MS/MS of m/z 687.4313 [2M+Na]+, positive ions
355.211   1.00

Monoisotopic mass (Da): 332.2212. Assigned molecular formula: C18H28N4O2. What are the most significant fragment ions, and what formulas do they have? 355.211 C18H28N4NaO2+. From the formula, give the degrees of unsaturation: 7. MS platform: Bruker timsTOF Pro 2. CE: 40 eV. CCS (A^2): 273.7.
